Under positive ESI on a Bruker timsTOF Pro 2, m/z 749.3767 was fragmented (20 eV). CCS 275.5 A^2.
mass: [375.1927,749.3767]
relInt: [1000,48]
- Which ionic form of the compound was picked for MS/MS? [2M+H]+
- Composition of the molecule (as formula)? C20H26N2O5
